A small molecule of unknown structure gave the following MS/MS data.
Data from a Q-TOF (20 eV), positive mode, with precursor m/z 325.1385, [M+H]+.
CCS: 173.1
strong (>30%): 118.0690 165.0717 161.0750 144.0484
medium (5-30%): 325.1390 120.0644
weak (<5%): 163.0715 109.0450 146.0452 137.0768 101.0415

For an [M+H]+ ion, the uncharged species has mass 325.1385 - 1.0073 = 324.1312 Da.
Elemental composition C16H21FN2O2S (+1.4 ppm, RDBE 7), picked from 50 formulas within 10 ppm.
Sub-formulas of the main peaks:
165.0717 C10H10FO+, loss of C6H12N2OS
161.0750 C6H13N2OS+, loss of C10H9FO
118.0690 C5H12NS+, loss of C11H10FNO2
109.0450 C7H6F+, loss of C9H16N2O2S; fluorobenzyl
Putative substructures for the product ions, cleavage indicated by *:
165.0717 *C1CCCOc2ccc(F)cc21
161.0750 *NC(=O)N1CCCSCC1
118.0690 *N1CCCSCC1
Everything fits c1cc2c(cc1F)C(NC(=O)N1CCCSCC1)CCCO2, a C16H21FN2O2S molecule.
